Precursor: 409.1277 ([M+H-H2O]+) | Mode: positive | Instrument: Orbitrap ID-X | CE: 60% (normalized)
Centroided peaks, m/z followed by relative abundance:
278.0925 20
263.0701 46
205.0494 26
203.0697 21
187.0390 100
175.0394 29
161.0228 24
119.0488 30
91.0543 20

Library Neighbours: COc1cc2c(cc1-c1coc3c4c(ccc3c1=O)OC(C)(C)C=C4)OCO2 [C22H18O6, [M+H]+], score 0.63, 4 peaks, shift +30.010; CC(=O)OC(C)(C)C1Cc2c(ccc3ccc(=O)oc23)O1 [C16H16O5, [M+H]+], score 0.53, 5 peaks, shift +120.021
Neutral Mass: 426.1315
Formula: C23H22O8
Fragments: 263.0701 C17H11O3+, 187.0390 C11H7O3+, 119.0488 C8H7O+
Class: Rotenoids
Smiles: C=C(C)C1Cc2c(ccc3c2OC2C(O)Oc4cc(OC)c(OC)cc4C2(O)C3=O)O1
